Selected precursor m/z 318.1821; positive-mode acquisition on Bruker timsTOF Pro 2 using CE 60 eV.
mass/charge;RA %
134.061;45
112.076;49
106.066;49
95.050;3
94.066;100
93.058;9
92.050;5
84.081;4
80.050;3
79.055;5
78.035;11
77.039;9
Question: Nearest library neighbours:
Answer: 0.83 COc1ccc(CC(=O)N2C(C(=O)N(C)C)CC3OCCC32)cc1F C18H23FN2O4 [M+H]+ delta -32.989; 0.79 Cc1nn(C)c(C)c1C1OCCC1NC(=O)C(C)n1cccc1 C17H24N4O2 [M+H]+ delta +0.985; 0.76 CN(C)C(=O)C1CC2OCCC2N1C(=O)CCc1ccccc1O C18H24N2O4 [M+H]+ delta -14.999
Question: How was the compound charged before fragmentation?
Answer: [M+H]+
Question: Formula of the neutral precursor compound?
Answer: C17H23N3O3
Question: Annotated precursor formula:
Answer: C17H24N3O3+
Question: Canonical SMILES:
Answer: CN(C)C(=O)C1CC2OCCC2N1C(=O)CCc1cccnc1
Question: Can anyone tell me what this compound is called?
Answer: (3aS,6aS)-N,N-dimethyl-4-[3-(pyridin-3-yl)propanoyl]-hexahydro-2H-furo[3,2-b]pyrrole-5-carboxamide
